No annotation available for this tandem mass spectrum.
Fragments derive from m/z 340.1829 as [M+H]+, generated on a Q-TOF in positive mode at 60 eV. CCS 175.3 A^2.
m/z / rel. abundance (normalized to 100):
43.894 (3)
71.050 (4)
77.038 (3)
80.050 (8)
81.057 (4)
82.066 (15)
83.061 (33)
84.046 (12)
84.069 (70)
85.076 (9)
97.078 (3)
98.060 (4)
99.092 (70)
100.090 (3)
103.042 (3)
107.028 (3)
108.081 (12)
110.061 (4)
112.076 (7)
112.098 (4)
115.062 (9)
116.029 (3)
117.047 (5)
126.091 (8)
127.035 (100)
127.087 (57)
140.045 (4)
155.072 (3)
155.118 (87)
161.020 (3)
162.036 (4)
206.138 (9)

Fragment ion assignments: 155.118 C8H15N2O+; 127.087 C6H11N2O+; 127.035 C7H5F2+; 108.081 C7H10N+; 99.092 C5H11N2+; 84.069 C4H8N2+; 83.061 C4H7N2+; 82.066 C5H8N+. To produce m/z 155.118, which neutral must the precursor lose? C9H9F2NO. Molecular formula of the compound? C17H23F2N3O2. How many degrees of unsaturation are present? 7. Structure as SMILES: CN(Cc1ccc(F)cc1F)C(=O)C1(N2CCNCC2)CCOC1.
